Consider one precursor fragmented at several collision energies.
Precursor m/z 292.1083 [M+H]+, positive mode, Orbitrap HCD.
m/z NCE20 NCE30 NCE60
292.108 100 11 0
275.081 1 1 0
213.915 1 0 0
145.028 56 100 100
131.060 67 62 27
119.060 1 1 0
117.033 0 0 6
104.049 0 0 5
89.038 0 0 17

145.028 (C9H5O2+) becomes the base peak at high energy, while 292.108 (C17H14N3O2+) holds that role at low energy.
Elemental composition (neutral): C17H13N3O2. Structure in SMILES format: O=C(NCc1nc2ccccc2[nH]1)c1coc2ccccc12.
